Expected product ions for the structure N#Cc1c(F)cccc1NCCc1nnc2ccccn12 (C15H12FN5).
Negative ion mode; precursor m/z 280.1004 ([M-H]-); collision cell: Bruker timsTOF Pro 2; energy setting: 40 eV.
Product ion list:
91.0307 <77%> 92.0384 <11%> 103.0304 <10%> 115.0293 <2%> 118.0410 <11%> 132.0572 <100%> 135.0351 <8%>
Collision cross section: 160.8
